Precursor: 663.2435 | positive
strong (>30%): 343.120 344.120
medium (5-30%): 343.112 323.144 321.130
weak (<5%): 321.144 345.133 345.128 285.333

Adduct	[2M+Na]+
Formula	C18H16N4O2
Instrument	Bruker timsTOF Pro 2
Collision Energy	40 eV
Ccs	263.4
